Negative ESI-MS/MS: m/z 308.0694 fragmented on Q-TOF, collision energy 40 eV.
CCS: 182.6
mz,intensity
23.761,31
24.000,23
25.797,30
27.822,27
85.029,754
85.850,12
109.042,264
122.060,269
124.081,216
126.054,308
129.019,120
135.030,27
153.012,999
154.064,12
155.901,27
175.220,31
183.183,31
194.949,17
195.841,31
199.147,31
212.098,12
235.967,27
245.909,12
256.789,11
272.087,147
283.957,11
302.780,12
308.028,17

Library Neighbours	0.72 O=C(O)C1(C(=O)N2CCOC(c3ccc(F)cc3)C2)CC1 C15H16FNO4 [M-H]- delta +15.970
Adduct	[M-H]-
Formula	C15H16ClNO4
Fragments	153.012 C8H6ClO-; 126.054 C6H8NO2-; 122.060 C7H8NO-; 85.029 C4H5O2-
Smiles	O=C(O)C1CC1C(=O)N1CCOC(c2ccccc2Cl)C1
